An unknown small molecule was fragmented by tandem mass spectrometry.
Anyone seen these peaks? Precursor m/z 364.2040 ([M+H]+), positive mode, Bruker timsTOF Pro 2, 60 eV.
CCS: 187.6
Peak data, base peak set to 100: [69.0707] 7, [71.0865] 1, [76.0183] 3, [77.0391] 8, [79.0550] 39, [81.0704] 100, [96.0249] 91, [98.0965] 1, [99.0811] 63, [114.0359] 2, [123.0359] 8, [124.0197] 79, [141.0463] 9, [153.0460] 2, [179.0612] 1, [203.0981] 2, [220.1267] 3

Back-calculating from [M+H]+, 364.2040 - 1.0073 yields a neutral mass of 363.1967 Da.
42 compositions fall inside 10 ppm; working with C19H26FN3O3 (+2.5 ppm; RDBE 8).
MS2 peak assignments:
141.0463 C6H6FN2O+, loss of C13H21NO2
124.0197 C6H3FNO+, loss of C13H24N2O2
123.0359 C6H4FN2+, loss of C13H23NO3
99.0811 C6H11O+, loss of C13H16FN3O2
96.0249 C5H3FN+, loss of C14H24N2O3
81.0704 C6H9+, loss of C13H18FN3O3
77.0391 C6H5+, loss of C13H22FN3O3
Fragmentation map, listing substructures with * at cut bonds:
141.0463 *NC(=O)c1ccc(F)cn1
124.0197 *C(=O)c1ccc(F)cn1
99.0811 *C1(C)CCOCC1
96.0249 *c1ccc(F)cn1
Structure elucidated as CC1(C(=O)NCC2CCCC2NC(=O)c2ccc(F)cn2)CCOCC1; its formula is C19H26FN3O3.
